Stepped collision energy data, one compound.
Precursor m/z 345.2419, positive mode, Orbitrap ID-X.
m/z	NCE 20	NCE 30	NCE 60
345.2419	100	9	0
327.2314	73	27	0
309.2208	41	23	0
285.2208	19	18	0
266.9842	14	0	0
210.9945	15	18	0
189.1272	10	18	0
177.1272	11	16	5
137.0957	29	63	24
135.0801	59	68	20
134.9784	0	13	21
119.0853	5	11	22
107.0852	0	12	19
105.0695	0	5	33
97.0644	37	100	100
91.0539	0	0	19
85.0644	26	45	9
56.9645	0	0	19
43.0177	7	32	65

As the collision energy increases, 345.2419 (C22H33O3+) gives way to 97.0644 (C6H9O+) as the dominant ion.
adduct: [M+H]+
fragments: 327.2314 C22H31O2+; 309.2208 C22H29O+; 285.2208 C20H29O+; 189.1272 C13H17O+; 177.1272 C12H17O+; 137.0957 C9H13O+; 135.0801 C9H11O+; 119.0853 C9H11+
formula: C22H32O3
smiles: CC(=O)C1CCC2C3CC(C)C4=CC(=O)CCC4(C)C3C(O)CC12C
name: medrysone
